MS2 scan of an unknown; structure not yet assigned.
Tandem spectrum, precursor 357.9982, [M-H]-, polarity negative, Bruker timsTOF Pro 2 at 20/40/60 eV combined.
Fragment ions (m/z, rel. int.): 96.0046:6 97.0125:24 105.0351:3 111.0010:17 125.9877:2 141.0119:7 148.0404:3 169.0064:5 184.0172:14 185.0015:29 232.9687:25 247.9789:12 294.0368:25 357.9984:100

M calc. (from [M-H]-): 357.9982 + 1.0073 = 359.0055 Da
Elemental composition C14H14ClNO4S2 (+0.6 ppm, RDBE 8), picked from 133 formulas within 10 ppm.
Formulas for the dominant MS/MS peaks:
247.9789 C8H7ClNO4S-, loss of C6H6S
232.9687 C8H6ClO4S-, loss of C6H7NS
169.0064 C8H6ClO2-, loss of C6H7NO2S2
141.0119 C7H6ClO-, loss of C7H7NO3S2
111.0010 C6H4Cl-, loss of C8H9NO4S2
97.0125 C5H5S-, loss of C9H8ClNO4S
96.0046 C5H4S-, loss of C9H9ClNO4S
Annotation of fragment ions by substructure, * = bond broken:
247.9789 *NS(=O)(=O)c1ccc(C(=O)OC)c(Cl)c1
232.9687 *S(=O)(=O)c1ccc(C(=O)OC)c(Cl)c1
169.0064 *c1ccc(C(=O)OC)c(Cl)c1
141.0119 *C(=O)c1ccc(*)cc1Cl
Structure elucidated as COC(=O)c1ccc(S(=O)(=O)NCCc2cccs2)cc1Cl; its formula is C14H14ClNO4S2.
Other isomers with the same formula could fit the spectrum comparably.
